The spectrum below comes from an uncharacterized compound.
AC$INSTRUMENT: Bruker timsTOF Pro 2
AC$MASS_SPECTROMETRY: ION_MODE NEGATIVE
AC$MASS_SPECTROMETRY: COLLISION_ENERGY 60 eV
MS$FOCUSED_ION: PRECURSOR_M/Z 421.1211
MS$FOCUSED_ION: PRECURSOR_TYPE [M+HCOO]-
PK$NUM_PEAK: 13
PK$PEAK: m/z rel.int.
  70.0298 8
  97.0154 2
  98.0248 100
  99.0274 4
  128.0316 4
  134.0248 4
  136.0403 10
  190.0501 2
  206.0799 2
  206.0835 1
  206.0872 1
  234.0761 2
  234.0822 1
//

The [M+HCOO]- assignment implies a neutral mass of 421.1211 - 44.9982 = 376.1229 Da.
10 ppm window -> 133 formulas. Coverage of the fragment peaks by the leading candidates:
C19H18F2N2O4 -1.5 ppm, 100%
C20H19F3N2S +2.1 ppm, 100%
C17H21ClN6S -2.1 ppm, 100%
C12H15F3N8O3 +2.6 ppm, 100%
C18H16N8S +2.7 ppm, 100%
In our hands C19H18F2N2O4 and C18H16N8S covered the product ions equally; we went with C19H18F2N2O4 (-1.5 ppm, RDBE 11).
Assign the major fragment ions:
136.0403 C7H6NO2-, loss of C13H13F2NO4
134.0248 C7H4NO2-, loss of C13H15F2NO4
128.0316 C6H4F2N-, loss of C14H15NO6
98.0248 C4H4NO2-, loss of C16H15F2NO4
70.0298 C3H4NO-, loss of C17H15F2NO5
Rough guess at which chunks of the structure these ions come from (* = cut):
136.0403 *NCc1ccc(O)c(O*)c1
134.0248 *NCc1ccc(O)c(O*)c1
128.0316 *N(*)c1cc(F)cc(F)c1
Solution: 1-(3,5-difluorophenyl)-N-[(4-hydroxy-3-methoxyphenyl)methyl]-5-oxopyrrolidine-3-carboxamide (C19H18F2N2O4), SMILES COc1cc(CNC(=O)C2CC(=O)N(c3cc(F)cc(F)c3)C2)ccc1O.
